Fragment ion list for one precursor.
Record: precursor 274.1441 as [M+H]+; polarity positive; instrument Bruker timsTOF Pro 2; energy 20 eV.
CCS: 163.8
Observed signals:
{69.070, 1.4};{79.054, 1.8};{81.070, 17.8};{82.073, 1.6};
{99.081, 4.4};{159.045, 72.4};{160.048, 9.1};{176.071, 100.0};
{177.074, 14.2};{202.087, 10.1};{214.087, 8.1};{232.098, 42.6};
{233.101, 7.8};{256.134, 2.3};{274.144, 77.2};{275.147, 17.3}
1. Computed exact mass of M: 273.1365
2. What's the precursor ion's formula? C16H20NO3+
3. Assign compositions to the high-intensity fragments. 232.098 C13H14NO3+, 214.087 C13H12NO2+, 202.087 C12H12NO2+, 176.071 C10H10NO2+, 159.045 C10H7O2+, 99.081 C6H11O+, 81.070 C6H9+
4. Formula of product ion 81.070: C6H9+
5. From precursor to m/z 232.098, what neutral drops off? C3H6
6. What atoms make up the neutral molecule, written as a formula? C16H19NO3
7. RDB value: 8
8. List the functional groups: amide, benzene ring, furan
9. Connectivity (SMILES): Cc1c(C(=O)NC2CCOC(C)C2)oc2ccccc12
